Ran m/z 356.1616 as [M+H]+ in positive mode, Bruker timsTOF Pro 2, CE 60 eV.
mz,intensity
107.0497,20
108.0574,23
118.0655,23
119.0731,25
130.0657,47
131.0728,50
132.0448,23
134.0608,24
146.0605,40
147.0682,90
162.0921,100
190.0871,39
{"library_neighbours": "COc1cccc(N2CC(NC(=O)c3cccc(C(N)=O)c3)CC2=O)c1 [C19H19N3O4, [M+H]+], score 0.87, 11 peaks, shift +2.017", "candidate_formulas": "C19H21N3O4 (+3.1 ppm), C13H23F2N3O6 (-3.3 ppm), C16H23ClFN5O (-9.0 ppm), C13H26ClN3O6 (+9.3 ppm); 58 CHNOPSFCl formulas within 10 ppm", "formula": "C19H21N3O4", "fragments": "190.0871 C11H12NO2+, 162.0921 C10H12NO+, 147.0682 C9H9NO+, 146.0605 C9H8NO+, 134.0608 C8H8NO+, 131.0728 C9H9N+, 130.0657 C9H8N+, 119.0731 C8H9N+", "smiles": "COc1cccc(N2CC(NC(=O)c3noc4c3CCCC4)CC2=O)c1"}
